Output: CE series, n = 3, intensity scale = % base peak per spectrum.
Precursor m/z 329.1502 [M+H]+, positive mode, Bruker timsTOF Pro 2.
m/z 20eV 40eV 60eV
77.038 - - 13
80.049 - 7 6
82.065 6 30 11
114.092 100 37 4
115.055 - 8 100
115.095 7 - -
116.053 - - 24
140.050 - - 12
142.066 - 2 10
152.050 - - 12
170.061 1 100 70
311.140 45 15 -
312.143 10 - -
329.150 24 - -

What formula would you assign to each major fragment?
311.140 C18H19N2O3+; 170.061 C11H8NO+; 152.050 C11H6N+; 140.050 C10H6N+; 114.092 C6H12NO+; 82.065 C5H8N+; 77.038 C6H5+
Molecular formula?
C18H20N2O4
Compound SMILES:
C(O)C1CC(OC)CN1C(=O)c1cc(Oc2ccccc2)ccn1
